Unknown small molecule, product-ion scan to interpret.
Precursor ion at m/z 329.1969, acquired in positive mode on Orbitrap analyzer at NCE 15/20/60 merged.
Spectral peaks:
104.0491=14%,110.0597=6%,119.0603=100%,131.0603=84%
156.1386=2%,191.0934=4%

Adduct [M+H]+ -> M = 329.1969 - 1.0073 = 328.1896 Da
Got 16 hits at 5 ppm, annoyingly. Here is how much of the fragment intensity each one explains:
C18H24N4O2 -0.9 ppm, 100%
C11H24N10S -3.0 ppm, 94%
C11H21FN10O +3.8 ppm, 100%
Result: C18H24N4O2 (-0.9 ppm, RDBE 9). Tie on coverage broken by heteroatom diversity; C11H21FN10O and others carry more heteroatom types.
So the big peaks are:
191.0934 C9H11N4O+, loss of C9H14O
131.0603 C8H7N2+, loss of C10H18N2O2
119.0603 C7H7N2+, loss of C11H18N2O2
110.0597 C6H8NO+, loss of C12H17N3O
Q: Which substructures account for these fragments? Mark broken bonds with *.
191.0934 *NC(=O)NCc1cnn2ccccc12
131.0603 *Cc1cnn2ccccc12
119.0603 *c1cnn2ccccc12
With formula C18H24N4O2, the structure that explains the spectrum is O=C(NCc1cnn2ccccc12)NC1CCOC2(CCCC2)C1.
